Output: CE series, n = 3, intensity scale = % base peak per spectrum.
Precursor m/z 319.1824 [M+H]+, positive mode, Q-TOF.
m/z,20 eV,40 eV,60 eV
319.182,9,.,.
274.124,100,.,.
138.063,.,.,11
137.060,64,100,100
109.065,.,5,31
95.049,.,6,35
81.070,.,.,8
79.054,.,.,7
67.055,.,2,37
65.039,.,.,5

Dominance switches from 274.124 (C16H17FNO2+) to 137.060 (C8H9O2+) across the collision energy range.
{"formula": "C18H23FN2O2", "smiles": "Cc1oc(C)c(C(=O)NCC(c2cccc(F)c2)N(C)C)c1C"}
